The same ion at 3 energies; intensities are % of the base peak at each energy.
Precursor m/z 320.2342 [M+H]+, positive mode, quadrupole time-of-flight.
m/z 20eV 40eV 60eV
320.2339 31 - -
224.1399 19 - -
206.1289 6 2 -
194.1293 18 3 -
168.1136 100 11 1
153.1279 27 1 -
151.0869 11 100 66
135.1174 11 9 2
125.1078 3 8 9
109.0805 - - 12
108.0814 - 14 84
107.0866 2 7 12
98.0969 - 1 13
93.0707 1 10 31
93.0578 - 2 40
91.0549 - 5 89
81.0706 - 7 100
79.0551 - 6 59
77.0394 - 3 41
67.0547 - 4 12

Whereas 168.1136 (C8H14N3O+) is the most intense fragment under gentle conditions, 81.0706 (C6H9+) prevails under harsh ones.
1. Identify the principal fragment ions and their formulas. 224.1399 C11H18N3O2+; 194.1293 C10H16N3O+; 168.1136 C8H14N3O+; 153.1279 C10H17O+; 151.0869 C8H11N2O+; 135.1174 C10H15+; 108.0814 C7H10N+; 107.0866 C8H11+
2. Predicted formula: C18H29N3O2
3. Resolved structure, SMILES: CC1(C#N)CCCN(C(=O)NC2CCOC3(CCCCC3)C2)C1
